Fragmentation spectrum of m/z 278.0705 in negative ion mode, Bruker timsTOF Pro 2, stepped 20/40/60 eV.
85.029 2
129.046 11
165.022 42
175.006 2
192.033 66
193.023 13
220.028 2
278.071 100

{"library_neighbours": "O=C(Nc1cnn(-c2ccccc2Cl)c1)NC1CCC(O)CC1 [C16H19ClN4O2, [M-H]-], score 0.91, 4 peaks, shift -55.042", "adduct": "[M-H]-", "neutral_mass": "279.0775", "candidate_formulas": "C8H11F2N5O4 (-0.5 ppm), C13H14ClN3O2 (+1.2 ppm), C11H10FN5O3 (+3.6 ppm), C9H12F3N5S (+4.4 ppm), C9H7F2N9 (-5.3 ppm); 32 CHNOPSFCl formulas within 10 ppm", "formula": "C13H14ClN3O2", "fragments": "192.033 C9H7ClN3-", "smiles": "CC(C)(O)C(=O)Nc1cnn(-c2ccc(Cl)cc2)c1", "name": "N-[1-(4-chlorophenyl)-1H-pyrazol-4-yl]-2-hydroxy-2-methylpropanamide"}
